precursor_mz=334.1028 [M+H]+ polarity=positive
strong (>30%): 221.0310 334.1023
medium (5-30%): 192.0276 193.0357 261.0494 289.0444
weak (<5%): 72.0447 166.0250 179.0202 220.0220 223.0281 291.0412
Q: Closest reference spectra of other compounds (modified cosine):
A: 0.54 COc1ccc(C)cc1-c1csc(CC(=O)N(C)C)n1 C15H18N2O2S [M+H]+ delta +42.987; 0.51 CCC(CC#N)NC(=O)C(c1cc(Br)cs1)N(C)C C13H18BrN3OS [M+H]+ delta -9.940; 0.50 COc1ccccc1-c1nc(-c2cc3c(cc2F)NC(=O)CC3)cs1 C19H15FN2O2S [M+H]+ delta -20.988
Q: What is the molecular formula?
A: C16H16FN3O2S
Q: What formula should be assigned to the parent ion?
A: C16H17FN3O2S+
Q: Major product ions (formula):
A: 289.0444 C14H10FN2O2S+; 261.0494 C13H10FN2OS+; 221.0310 C11H8FNOS+
Q: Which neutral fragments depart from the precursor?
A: C2H7N (dimethylamine or ethylamine) to 289.0444
Q: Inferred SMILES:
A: C1CC(=O)Nc2cc(F)c(-c3csc(CC(=O)N(C)C)n3)cc21
Q: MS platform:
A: Bruker timsTOF Pro 2
Q: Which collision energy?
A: stepped 20/40/60 eV
Q: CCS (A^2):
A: 179.3
